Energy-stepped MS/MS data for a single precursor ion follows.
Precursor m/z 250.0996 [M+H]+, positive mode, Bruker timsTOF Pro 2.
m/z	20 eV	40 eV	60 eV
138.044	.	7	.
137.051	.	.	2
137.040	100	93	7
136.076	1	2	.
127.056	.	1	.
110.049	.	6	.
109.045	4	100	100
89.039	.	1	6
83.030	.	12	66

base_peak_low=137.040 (C8H6FO+); base_peak_high=109.045 (C7H6F+)
1. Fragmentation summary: 137.040 C8H6FO+; 109.045 C7H6F+
2. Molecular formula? C12H12FN3O2
3. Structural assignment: Cc1nc(CNC(=O)c2ccc(F)c(C)c2)no1
4. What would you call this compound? 4-fluoro-3-methyl-N-[(5-methyl-1,2,4-oxadiazol-3-yl)methyl]benzamide
